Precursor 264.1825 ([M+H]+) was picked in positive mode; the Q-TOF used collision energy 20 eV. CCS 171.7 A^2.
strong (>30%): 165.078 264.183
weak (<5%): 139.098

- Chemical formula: C13H21N5O
- Main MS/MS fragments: 165.078 C7H9N4O+
- SMILES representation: n1cc(NC(=O)NC(C)C2CCC2)cnc1N(C)C
